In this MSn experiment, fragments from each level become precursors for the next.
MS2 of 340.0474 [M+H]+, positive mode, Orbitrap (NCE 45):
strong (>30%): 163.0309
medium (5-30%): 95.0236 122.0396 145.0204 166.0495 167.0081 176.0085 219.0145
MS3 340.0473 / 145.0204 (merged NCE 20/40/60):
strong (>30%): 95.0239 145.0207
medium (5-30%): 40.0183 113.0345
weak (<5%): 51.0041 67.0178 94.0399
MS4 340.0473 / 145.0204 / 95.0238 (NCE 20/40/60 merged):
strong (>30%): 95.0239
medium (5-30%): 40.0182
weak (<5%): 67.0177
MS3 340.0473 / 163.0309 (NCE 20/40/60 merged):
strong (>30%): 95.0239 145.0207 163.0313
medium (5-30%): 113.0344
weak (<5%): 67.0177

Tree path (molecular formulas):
C13H9F3N5OS+, minus C8H6FN3S gives C5H3F2N2O+, minus CF2 gives C4H3N2O+
formula	C13H8F3N5OS
smiles	O=C(Nc1nc(-c2ccc(F)cc2)ns1)c1ccn(C(F)F)n1
